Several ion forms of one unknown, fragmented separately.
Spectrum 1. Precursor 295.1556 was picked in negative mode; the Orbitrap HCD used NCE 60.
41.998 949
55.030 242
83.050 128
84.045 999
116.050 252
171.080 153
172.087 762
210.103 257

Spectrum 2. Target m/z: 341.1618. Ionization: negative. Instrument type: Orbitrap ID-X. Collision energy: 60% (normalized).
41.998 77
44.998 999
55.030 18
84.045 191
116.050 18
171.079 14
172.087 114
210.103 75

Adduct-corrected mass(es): 296.1629 from 295.1556 as [M-H]-; 296.1636 from 341.1618 as [M+HCOO]-.
Which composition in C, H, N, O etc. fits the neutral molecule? C17H20N4O
Which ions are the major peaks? from the [M+HCOO]- precursor, 210.103 C13H12N3-; 172.087 C10H10N3-; 84.045 C4H6NO-; 41.998 CNO-
In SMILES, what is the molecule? O=C(NC1CCc2nnc(Cc3ccccc3)n2C1)C1CC1
